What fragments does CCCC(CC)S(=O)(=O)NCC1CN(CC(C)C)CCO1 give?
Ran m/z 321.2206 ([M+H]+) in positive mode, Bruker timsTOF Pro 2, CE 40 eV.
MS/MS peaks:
156.1388 100 C9H18NO+
173.1656 48 C9H21N2O+
130.1231 39 C7H16NO+
100.0761 28 C5H10NO+
142.1228 19 C8H16NO+
88.0761 19 C4H10NO+
144.1385 17 C8H18NO+
74.0603 12 C3H8NO+
100.1128 6 C6H14N+
112.1123 6 C7H14N+
114.1277 6 C7H16N+
154.1236 5 C9H16NO+
114.0913 4 C6H12NO+
128.1072 4 C7H14NO+
85.1011 4 C6H13+
117.1033 3 C5H13N2O+
Collision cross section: 182.9
